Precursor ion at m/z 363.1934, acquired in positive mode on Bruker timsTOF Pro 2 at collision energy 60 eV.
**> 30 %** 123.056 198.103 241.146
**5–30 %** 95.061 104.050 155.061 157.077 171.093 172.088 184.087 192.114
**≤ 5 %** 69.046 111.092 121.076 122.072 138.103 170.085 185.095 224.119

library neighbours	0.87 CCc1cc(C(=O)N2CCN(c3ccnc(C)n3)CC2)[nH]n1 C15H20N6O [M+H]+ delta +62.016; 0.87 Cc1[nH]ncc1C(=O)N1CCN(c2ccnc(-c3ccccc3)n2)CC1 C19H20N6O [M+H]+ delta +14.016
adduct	[M+H]+
formula	C20H22N6O
fragments	241.146 C14H17N4+, 198.103 C12H12N3+, 157.077 C10H9N2+, 155.061 C10H7N2+, 123.056 C6H7N2O+
smiles	Cc1[nH]nc(C(=O)N2CCN(c3ccnc(-c4ccccc4)n3)CC2)c1C
name	4-[4-(4,5-dimethyl-1H-pyrazole-3-carbonyl)piperazin-1-yl]-2-phenylpyrimidine
